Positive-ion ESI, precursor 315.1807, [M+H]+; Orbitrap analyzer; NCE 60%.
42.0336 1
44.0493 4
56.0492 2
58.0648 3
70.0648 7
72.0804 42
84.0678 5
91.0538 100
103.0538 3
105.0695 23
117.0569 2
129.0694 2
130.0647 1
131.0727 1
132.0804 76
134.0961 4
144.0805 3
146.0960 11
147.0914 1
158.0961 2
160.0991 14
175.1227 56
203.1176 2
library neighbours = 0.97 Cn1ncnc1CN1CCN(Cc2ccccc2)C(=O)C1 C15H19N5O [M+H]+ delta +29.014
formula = C17H22N4O2
rdbe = 9
smiles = CC(C)c1noc(CN2CCN(Cc3ccccc3)C(=O)C2)n1
